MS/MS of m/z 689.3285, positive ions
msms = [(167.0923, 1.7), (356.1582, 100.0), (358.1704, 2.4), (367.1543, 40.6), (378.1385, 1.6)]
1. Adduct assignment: [2M+Na]+
2. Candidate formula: C17H23N3O4
3. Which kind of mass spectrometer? Bruker timsTOF Pro 2
4. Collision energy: 20 eV
5. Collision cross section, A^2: 263.3
